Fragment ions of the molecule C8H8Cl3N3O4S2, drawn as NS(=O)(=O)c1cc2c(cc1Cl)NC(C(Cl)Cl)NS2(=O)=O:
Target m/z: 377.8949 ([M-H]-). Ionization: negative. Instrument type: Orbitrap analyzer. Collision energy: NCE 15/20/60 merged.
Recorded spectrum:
115.0301 16
127.0068 2
142.0409 11
151.0066 4
152.0018 3
167.0015 4
178.0174 7
197.9656 7
214.9682 31
241.9788 68
305.9405 100
377.8936 7
